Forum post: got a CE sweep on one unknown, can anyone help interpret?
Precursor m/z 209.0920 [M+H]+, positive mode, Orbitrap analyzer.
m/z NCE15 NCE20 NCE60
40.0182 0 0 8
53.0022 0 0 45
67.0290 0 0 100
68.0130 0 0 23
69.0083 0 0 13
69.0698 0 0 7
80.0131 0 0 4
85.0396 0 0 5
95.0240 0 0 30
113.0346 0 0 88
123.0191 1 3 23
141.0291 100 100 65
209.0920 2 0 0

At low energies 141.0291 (C5H5N2O3+) dominates the spectrum; 67.0290 (C3H3N2+) does so at high energies.
What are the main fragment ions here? 141.0291 C5H5N2O3+; 123.0191 C5H3N2O2+; 113.0346 C4H5N2O2+; 95.0240 C4H3N2O+; 67.0290 C3H3N2+
Provide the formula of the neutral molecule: C10H12N2O3
SMILES: O=C(O)c1ccc(OC2CCCC2)nn1
